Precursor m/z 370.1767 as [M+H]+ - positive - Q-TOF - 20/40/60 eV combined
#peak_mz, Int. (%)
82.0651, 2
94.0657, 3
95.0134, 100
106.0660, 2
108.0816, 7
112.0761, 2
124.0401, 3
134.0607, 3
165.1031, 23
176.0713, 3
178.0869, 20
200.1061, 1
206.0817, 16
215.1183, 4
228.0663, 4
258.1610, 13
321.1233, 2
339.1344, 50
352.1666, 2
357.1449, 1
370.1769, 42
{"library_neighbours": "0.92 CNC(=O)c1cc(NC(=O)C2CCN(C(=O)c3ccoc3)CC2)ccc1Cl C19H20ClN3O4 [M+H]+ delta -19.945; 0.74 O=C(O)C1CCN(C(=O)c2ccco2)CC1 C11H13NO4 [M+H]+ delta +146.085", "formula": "C20H23N3O4", "smiles": "CNC(=O)c1ccc(C)c(NC(=O)C2CCN(C(=O)c3ccoc3)CC2)c1"}
